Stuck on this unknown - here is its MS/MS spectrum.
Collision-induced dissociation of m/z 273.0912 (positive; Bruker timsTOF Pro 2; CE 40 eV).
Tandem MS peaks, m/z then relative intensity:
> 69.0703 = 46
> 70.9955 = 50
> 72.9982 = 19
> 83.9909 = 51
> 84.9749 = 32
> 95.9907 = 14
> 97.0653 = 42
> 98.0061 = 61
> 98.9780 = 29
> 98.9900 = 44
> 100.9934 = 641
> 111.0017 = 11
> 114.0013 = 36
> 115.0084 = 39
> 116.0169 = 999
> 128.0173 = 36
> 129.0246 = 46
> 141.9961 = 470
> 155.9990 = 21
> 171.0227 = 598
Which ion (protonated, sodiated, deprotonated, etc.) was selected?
[M+H]+
Assigned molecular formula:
C11H16N2O4S
Proposed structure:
CCCC(CNC(=O)c1cc(OC)ns1)C(=O)O
